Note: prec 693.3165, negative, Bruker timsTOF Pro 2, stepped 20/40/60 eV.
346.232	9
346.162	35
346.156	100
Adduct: [2M-H]-
Neutral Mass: 347.1634
Formula: C21H21N3O2
